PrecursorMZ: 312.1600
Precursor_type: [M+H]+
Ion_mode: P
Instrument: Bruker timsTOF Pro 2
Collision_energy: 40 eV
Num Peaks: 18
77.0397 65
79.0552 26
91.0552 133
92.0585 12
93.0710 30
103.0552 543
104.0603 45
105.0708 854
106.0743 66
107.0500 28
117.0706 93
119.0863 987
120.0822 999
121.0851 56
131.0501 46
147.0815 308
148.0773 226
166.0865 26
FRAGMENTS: 147.0815 C10H11O+, 120.0822 C8H10N+, 119.0863 C9H11+, 105.0708 C8H9+, 103.0552 C8H7+
DIAGNOSTIC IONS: 91.0552 = benzyl/tropylium; 77.0397 = phenyl
FORMULA: C19H21NO3
RDBE: 10
GROUPS: carboxylic acid, amide, benzene ring
SMILES: Cc1ccccc1CCC(=O)NCC(C(=O)O)c1ccccc1
